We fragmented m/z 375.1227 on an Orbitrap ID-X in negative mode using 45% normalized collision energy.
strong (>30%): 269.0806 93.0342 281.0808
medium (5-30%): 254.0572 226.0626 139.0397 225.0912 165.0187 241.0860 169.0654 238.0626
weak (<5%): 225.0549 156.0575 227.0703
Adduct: [M-H]-
Formula: C23H20O5
Groups: ketone; phenol; methoxy; benzene ring
Smiles: COc1cc(O)c(Cc2ccccc2O)c(O)c1C(=O)C=Cc1ccccc1
